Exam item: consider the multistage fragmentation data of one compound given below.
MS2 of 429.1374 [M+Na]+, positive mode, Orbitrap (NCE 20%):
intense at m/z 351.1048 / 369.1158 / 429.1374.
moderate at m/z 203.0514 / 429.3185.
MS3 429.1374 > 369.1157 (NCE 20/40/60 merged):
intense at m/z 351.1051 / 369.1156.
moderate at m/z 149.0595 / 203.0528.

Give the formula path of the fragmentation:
C17H26NaO11+ -(C2H4O2)-> C15H22NaO9+
Identify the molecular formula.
C17H26O11
What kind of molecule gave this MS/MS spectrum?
Terpene glycosides
Predicted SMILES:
CC(=O)OC1(C)CC(O)C2(O)C=COC(OC3OC(CO)C(O)C(O)C3O)C12
So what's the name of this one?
8-O-Acetylharpagide
Occurrence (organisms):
Ajuga decumbens, Ajuga reptans, Scrophularia scorodonia, among others
